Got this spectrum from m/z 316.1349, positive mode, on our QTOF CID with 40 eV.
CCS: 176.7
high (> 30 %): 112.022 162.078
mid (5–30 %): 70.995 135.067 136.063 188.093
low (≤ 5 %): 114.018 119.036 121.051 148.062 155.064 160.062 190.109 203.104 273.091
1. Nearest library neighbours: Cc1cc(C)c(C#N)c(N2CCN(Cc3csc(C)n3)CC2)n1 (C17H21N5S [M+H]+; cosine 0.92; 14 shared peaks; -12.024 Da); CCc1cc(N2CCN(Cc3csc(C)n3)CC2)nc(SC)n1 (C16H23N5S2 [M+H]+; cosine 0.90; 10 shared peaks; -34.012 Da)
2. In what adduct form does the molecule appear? [M+H]+
3. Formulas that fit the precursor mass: C14H17N7S (+3.2 ppm), C21H17NO2 (+5.4 ppm), C11H21N7S2 (-7.5 ppm), C13H24F3NS2 (-8.3 ppm); 42 CHNOPSFCl formulas within 10 ppm
4. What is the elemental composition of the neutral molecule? C14H17N7S
5. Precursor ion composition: C14H18N7S+
6. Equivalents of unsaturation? 10
7. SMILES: Cc1nc(CN2CCN(c3ncnc4nc[nH]c34)CC2)cs1
